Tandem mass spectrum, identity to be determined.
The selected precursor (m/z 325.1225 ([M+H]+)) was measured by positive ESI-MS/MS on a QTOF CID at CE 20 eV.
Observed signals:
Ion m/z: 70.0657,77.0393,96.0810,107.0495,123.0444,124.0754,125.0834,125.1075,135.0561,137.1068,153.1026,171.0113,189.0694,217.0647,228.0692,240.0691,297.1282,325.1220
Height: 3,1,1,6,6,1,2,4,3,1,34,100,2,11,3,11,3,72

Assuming [M+H]+, subtracting the adduct gives 325.1225 - 1.0073 = 324.1152 Da for the neutral.
Of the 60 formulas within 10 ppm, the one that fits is C15H20N2O4S (+2.6 ppm, RDBE 7).
Reading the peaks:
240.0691 C11H14NO3S+, loss of C4H7NO
217.0647 C8H13N2O3S+, loss of C7H8O
171.0113 C7H7O3S+, loss of C8H14N2O
153.1026 C8H13N2O+, loss of C7H8O3S
135.0561 C7H7N2O+, loss of C8H14O3S
125.1075 C7H13N2+, loss of C8H8O4S
107.0495 C7H7O+, loss of C8H14N2O3S
Give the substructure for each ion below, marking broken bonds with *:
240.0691 *CCC(*)N(C)S(=O)(=O)c1ccc(OC)cc1
217.0647 *S(=O)(=O)N(C)C1CCN(CC=C)C1=O
171.0113 *S(=O)(=O)c1ccc(OC)cc1
153.1026 *N(C)C1CCN(CC=C)C1=O
With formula C15H20N2O4S, the structure that explains the spectrum is C=CCN1CCC(N(C)S(=O)(=O)c2ccc(OC)cc2)C1=O.
